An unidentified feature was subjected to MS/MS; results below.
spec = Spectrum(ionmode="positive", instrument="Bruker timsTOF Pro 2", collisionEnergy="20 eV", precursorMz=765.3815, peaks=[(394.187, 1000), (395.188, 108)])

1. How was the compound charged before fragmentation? [2M+Na]+
2. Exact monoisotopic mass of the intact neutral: 371.1957
3. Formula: C19H25N5O3
4. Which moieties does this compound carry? amide, methoxy, secondary amine, benzene ring, piperidine
5. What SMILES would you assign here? COc1cc2c(cc1OC)CN(C(=O)c1cn(C3CCNCC3)nn1)CC2
6. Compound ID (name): 6,7-dimethoxy-2-[1-(piperidin-4-yl)-1H-1,2,3-triazole-4-carbonyl]-1,2,3,4-tetrahydroisoquinoline
